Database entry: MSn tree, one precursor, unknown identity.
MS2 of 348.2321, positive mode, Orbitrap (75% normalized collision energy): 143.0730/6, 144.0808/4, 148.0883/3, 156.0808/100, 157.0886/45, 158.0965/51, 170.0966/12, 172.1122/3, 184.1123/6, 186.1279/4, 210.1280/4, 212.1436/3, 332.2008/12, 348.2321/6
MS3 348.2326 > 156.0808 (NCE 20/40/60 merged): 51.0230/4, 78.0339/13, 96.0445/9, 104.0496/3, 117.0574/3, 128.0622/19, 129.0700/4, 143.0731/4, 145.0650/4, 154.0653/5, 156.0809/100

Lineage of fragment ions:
C24H30NO+ -(C13H20O)-> C11H10N+
ADDUCT	[M+H]+
FORMULA	C24H29NO
CLASS	Steroids and steroid derivatives / Androstane steroids
SMILES	CC12CCC(=O)C=C1CCC1C2CCC2(C)C(c3cccnc3)=CCC12
